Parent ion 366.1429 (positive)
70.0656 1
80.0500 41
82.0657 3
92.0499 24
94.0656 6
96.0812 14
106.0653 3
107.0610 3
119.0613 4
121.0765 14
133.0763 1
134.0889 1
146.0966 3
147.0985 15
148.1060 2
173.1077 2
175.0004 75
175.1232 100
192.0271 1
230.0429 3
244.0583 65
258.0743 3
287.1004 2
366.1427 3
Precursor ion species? [M+H]+
Elemental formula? C18H18F3N3O2
Can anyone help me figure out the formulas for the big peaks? 244.0583 C11H9F3NO2+; 175.1232 C11H15N2+; 175.0004 C7H2F3O2+; 121.0765 C7H9N2+; 96.0812 C6H10N+; 94.0656 C6H8N+; 92.0499 C6H6N+; 80.0500 C5H6N+
Total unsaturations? 10
Structure, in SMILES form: C(=O)(NC1CCN(Cc2ccncc2)CC1)c1cc(F)c(F)c(O)c1F
Instrument: Bruker timsTOF Pro 2
Energy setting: 40 eV
Collision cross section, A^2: 184.4
